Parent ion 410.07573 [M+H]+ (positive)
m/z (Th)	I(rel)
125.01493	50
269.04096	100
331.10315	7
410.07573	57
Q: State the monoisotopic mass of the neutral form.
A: 409.0685
Q: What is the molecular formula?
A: C18H20ClN3O2S2
Q: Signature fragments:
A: 125.01493 = chlorobenzyl
Q: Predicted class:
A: Halobenzenes
Q: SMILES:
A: Cc1[nH]nc(-c2c(C)sc(C)c2S(=O)(=O)NCc2ccc(Cl)cc2)c1C
Q: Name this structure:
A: N-[(4-CHLOROPHENYL)METHYL]-4-(3,4-DIMETHYL-1H-PYRAZOL-5-YL)-2,5-DIMETHYLTHIOPHENE-3-SULFONAMIDE
Q: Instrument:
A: Orbitrap ID-X
Q: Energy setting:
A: NCE 20%
